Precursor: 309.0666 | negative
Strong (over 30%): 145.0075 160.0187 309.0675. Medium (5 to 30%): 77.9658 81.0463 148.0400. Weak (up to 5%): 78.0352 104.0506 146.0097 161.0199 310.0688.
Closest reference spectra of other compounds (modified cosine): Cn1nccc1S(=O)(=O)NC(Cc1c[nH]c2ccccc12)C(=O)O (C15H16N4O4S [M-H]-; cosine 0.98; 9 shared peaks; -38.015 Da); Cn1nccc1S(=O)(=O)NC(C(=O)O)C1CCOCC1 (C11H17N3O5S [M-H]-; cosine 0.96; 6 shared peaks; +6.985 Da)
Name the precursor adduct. [M-H]-
Candidate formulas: C12H14N4O4S (+1.0 ppm), C7H17F3N4O2S2 (-2.0 ppm), C14H21Cl2FS (+4.4 ppm), C11H17F2N2O2PS (+7.2 ppm), C10H17ClFN4O2P (-7.4 ppm); 66 CHNOPSFCl formulas within 10 ppm
What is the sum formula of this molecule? C12H14N4O4S
Composition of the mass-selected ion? C12H13N4O4S-
What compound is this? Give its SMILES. Cn1nccc1S(=O)(=O)NC(Cc1ccncc1)C(=O)O
Instrument: Bruker timsTOF Pro 2
Collision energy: 20/40/60 eV combined
Collision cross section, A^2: 162.9
